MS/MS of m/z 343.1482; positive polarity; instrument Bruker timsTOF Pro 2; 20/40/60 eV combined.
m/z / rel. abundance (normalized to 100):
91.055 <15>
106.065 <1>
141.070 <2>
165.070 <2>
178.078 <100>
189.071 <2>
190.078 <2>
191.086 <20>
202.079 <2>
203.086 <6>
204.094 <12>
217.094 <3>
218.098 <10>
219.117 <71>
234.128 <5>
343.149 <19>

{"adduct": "[M+H]+", "formula": "C19H22N2O2S", "smiles": "c12ccccc1C1c3ccccc3C2CC1CNS(=O)(=O)N(C)C"}
